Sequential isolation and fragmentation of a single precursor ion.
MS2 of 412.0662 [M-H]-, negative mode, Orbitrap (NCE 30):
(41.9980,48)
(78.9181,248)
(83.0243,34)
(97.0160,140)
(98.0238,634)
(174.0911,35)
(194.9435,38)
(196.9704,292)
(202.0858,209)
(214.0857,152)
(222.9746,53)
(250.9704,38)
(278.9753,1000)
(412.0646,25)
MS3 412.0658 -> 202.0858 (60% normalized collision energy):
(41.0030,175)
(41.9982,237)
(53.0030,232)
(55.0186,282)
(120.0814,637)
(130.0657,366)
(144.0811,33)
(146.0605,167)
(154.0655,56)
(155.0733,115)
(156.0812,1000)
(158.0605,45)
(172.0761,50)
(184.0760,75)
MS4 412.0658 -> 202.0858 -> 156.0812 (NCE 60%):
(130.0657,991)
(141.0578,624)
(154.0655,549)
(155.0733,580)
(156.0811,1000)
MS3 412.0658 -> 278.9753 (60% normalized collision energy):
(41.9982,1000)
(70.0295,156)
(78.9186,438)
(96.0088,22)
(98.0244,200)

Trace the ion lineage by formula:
C20H19BrN3O2- -(C8H7BrN2)-> C12H12NO2- -(CH2O2)-> C11H10N-
C20H19BrN3O2- -(C9H11N)-> C11H8BrN2O2-
Formula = C20H20BrN3O2
Name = N'-[(E)-(4-bromophenyl)methylidene]-1-(2,4-dimethylphenyl)-5-oxopyrrolidine-3-carbohydrazide
Smiles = Cc1ccc(N2CC(C(=O)NN=Cc3ccc(Br)cc3)CC2=O)c(C)c1
